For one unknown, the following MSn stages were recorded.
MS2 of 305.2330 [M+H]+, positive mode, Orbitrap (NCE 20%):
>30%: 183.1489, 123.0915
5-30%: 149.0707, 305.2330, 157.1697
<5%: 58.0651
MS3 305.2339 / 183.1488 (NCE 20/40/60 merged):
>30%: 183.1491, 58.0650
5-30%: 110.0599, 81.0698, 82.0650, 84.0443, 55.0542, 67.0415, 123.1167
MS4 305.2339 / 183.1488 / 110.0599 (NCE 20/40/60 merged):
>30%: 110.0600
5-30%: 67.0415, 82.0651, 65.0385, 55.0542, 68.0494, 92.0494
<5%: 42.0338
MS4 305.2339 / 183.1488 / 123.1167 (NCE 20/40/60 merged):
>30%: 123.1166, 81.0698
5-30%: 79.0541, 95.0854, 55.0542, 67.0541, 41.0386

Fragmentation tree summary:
C17H29N4O+, minus C7H10N2 gives C10H19N2O+, minus C4H11N gives C6H8NO+
C17H29N4O+, minus C7H10N2 gives C10H19N2O+, minus CH4N2O gives C9H15+
{"formula": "C17H28N4O", "smiles": "Cc1cccnc1CNC(=O)NC1CC(C)(C)NC(C)(C)C1", "name": "3-[(3-methylpyridin-2-yl)methyl]-1-(2,2,6,6-tetramethylpiperidin-4-yl)urea"}
